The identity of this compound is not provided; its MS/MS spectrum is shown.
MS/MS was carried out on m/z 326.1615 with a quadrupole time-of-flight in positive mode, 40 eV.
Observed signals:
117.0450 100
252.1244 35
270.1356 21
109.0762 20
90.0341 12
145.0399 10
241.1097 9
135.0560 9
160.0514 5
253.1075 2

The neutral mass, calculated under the [M+H]+ assumption, is 326.1615 - 1.0073 = 325.1542 Da.
Of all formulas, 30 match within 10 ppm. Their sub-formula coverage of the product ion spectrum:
C17H19N5O2 +1.1 ppm, 100%
C12H20ClN9 +3.7 ppm, 83%
C15H24N3O3P -4.0 ppm, 100%
C16H24ClN3O2 -4.6 ppm, 93%
Parsimony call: C17H19N5O2 (+1.1 ppm, RDBE 11) beats C15H24N3O3P, which covers the fragments equally but needs more heteroatom kinds.
With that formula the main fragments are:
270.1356 C14H16N5O+, loss of C3H4O
252.1244 C14H14N5+, loss of C3H6O2
117.0450 C7H5N2+, loss of C10H15N3O2
109.0762 C6H9N2+, loss of C11H11N3O2
90.0341 C6H4N+, loss of C11H16N4O2
Portions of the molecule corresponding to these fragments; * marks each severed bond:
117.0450 *c1ccc(C#N)c(C)n1
90.0341 *c1ccc(*)c(C)n1
Which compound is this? 6-[3-(5-ethyl-1,2,4-oxadiazol-3-yl)piperidine-1-carbonyl]-2-methylpyridine-3-carbonitrile, C17H19N5O2, SMILES CCc1nc(C2CCCN(C(=O)c3ccc(C#N)c(C)n3)C2)no1.
